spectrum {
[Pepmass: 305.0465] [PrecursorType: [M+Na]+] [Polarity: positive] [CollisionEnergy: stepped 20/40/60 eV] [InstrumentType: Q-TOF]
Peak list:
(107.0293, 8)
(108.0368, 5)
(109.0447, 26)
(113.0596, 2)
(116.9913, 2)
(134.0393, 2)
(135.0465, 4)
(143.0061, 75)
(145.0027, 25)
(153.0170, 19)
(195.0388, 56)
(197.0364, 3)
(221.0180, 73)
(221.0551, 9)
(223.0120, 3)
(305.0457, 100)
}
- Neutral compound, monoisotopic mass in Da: 282.0571
- Candidate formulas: C13H12ClFN2O2 (+0.5 ppm), C13H14O5S (+3.8 ppm), C11H11FN4O2S (-4.9 ppm); 46 CHNOPSFCl formulas within 10 ppm
- Elemental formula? C13H12ClFN2O2
- Major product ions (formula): 143.0061 C7H5ClF+, 109.0447 C7H6F+, 108.0368 C7H5F+, 107.0293 C7H4F+
- Are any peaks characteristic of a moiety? 109.0447 = fluorobenzyl
- Connectivity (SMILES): Cc1cc(C(=O)N(C)Cc2c(F)cccc2Cl)no1
